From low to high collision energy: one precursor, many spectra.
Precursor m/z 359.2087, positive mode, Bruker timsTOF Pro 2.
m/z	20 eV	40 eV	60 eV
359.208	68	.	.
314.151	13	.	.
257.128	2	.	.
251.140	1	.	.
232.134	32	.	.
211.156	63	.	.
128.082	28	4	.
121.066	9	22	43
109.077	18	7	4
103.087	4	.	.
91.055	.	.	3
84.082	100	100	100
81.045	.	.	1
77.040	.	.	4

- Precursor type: [M+H]+
- Determine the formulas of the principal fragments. 314.151 C17H20N3O3+; 232.134 C14H18NO2+; 211.156 C10H19N4O+; 128.082 C5H10N3O+; 121.066 C8H9O+; 109.077 C6H9N2+; 84.082 C5H10N+
- Which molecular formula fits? C19H26N4O3
- Any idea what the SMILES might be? COc1ccc(CC(=O)N2CCCCC2c2nnc(CN(C)C)o2)cc1
